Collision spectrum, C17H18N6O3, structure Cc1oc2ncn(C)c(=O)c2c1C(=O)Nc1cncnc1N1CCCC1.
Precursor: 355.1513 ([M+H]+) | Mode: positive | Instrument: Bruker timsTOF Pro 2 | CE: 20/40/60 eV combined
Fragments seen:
(122.024 3) (136.040 6) (150.019 8) (165.114 5) (177.067 15) (191.046 69) (284.078 2) (355.153 100)
Ion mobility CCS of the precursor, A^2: 182.9
